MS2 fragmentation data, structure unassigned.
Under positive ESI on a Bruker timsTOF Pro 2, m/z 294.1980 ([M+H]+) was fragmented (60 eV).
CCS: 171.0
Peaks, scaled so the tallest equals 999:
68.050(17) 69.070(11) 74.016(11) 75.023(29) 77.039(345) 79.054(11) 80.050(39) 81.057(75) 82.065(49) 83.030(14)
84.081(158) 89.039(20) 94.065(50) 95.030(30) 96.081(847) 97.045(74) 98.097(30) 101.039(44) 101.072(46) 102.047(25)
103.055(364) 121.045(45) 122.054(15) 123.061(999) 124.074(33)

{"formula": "C16H24FN3O", "smiles": "CNC(=O)CN1CCC(NCc2ccc(C)c(F)c2)CC1", "name": "2-(4-{[(3-fluoro-4-methylphenyl)methyl]amino}piperidin-1-yl)-N-methylacetamide"}
